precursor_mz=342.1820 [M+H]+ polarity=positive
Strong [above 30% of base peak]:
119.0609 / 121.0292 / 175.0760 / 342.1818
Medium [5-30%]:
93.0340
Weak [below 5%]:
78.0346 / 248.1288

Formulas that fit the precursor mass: C19H23N3O3 (+2.3 ppm), C17H20FN7 (-5.0 ppm), C16H27N3O3S (-7.6 ppm); 41 CHNOPSFCl formulas within 10 ppm
Elemental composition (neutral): C19H23N3O3
Ion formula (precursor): C19H24N3O3+
What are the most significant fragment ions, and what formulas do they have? 175.0760 C11H11O2+, 121.0292 C7H5O2+, 119.0609 C7H7N2+, 93.0340 C6H5O+
To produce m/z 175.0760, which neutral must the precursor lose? C8H13N3O
What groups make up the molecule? amide, methoxy, benzene ring, pyrrolidine, imidazole
Canonical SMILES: COC1CC(c2ncc[nH]2)N(C(=O)c2ccc(OC3CCC3)cc2)C1
MS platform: Bruker timsTOF Pro 2
CE: 20/40/60 eV combined
Collision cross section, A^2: 189.7
